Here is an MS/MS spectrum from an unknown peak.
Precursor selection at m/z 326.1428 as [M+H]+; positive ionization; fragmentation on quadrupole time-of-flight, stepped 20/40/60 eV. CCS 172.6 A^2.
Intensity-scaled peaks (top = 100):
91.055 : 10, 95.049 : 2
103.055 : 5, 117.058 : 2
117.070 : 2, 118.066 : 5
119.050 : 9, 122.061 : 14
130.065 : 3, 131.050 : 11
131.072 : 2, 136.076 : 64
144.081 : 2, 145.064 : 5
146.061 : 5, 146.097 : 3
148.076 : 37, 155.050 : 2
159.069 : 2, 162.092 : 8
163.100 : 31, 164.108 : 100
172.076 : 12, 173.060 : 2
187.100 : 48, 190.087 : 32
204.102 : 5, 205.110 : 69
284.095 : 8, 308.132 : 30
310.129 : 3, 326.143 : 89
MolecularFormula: C16H23NO4S. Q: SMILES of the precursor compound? CC(C)CS(=O)(=O)CC(=O)N1CCC(C)c2cccc(O)c21.
